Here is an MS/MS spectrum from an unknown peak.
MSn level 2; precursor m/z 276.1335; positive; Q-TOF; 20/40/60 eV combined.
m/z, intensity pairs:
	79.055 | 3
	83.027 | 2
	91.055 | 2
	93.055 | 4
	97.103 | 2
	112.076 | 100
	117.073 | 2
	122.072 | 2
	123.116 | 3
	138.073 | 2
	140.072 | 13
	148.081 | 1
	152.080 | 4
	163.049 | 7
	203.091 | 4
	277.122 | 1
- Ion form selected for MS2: [M+H]+
- Computed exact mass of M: 275.1270
- Annotated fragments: 163.049 C8H7N2O2+, 152.080 C7H10N3O+, 112.076 C6H10NO+
- Based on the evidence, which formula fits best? C14H17N3O3
- Index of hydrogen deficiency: 8
- Structure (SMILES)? CNC(=O)C1(c2nc(-c3cc(C)oc3C)no2)CCC1
